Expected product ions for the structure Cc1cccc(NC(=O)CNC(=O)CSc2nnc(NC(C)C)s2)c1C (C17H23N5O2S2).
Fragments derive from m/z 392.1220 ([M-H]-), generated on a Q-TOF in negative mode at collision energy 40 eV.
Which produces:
#Product m/z;abundance
120.082;30
173.009;39
175.087;18
177.103;100
194.065;37
202.099;84
203.082;40
276.092;21
Ion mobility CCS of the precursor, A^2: 196.8
